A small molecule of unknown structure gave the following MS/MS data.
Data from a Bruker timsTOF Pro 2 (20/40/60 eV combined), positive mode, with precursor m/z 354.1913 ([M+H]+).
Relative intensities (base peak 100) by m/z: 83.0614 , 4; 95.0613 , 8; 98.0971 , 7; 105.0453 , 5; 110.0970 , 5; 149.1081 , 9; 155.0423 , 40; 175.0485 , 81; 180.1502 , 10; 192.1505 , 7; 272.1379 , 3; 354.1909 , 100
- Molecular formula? C17H22F3N5
- 2D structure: CN1CCCC(CNc2ccnc(C(F)(F)F)c2)C1c1ccnn1C
- Proposed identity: N-{[(2R,3S)-1-methyl-2-(1-methyl-1H-pyrazol-5-yl)piperidin-3-yl]methyl}-2-(trifluoromethyl)pyridin-4-amine
